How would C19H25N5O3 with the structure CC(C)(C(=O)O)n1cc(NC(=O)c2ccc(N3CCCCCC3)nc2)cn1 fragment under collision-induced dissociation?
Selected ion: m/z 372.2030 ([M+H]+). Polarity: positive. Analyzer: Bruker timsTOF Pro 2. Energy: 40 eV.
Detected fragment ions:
| mass/charge | Int. | label |
| ----- | ----- | ----- |
| 203.119 | 1.000 | C12H15N2O+ |
| 216.089 | 0.037 | C10H10N5O+ |
| 286.167 | 0.681 | C15H20N5O+ |
| 326.198 | 0.075 | C18H24N5O+ |
| 372.204 | 0.029 | C19H26N5O3+ |
CCS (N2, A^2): 189.9
